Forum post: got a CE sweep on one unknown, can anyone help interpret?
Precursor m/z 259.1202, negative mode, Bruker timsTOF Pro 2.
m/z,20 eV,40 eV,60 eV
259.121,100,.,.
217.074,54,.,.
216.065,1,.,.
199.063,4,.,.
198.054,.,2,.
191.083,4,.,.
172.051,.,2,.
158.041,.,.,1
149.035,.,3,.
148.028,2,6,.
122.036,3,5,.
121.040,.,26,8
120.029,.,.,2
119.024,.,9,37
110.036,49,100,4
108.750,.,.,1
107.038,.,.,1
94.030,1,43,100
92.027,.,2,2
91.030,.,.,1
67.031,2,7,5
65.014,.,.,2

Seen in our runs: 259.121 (C13H15N4O2-) tops the low-energy scan, 94.030 (C5H4NO-) tops the high-energy scan.
{"adduct": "[M-H]-", "fragments": "217.074 C10H9N4O2-; 121.040 C6H5N2O-; 119.024 C6H3N2O-; 110.036 C4H4N3O-; 94.030 C5H4NO-", "formula": "C13H16N4O2", "smiles": "CC(C)Oc1ncccc1CNC(=O)c1cc[nH]n1"}
